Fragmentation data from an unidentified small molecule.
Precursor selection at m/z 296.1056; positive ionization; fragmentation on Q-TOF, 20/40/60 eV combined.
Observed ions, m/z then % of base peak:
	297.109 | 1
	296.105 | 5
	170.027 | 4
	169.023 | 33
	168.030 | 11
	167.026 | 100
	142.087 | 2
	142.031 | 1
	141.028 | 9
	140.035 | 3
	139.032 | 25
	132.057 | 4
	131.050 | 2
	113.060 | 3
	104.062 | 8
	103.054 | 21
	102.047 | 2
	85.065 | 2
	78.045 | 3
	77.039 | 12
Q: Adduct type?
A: [M+H]+
Q: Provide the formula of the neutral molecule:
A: C15H18ClNO3
Q: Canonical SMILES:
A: O=C(NCc1cc(Cl)cc2c1OCC2)C1CCCOC1
